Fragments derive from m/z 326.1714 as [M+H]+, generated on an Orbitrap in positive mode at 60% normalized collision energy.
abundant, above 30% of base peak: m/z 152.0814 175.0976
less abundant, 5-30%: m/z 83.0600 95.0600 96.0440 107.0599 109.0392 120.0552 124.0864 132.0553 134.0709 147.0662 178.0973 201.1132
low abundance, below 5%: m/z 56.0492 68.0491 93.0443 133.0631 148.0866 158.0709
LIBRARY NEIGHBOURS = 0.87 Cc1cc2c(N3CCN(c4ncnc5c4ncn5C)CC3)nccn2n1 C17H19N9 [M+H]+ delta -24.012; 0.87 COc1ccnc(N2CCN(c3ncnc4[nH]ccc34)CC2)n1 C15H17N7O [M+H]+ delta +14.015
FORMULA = C16H19N7O
FRAGMENTS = 178.0973 C9H12N3O+; 175.0976 C9H11N4+; 152.0814 C7H10N3O+; 134.0709 C7H8N3+; 109.0392 C5H5N2O+
SMILES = N1(c2nccn3nc(C)cc23)CCN(c2nccc(OC)n2)CC1
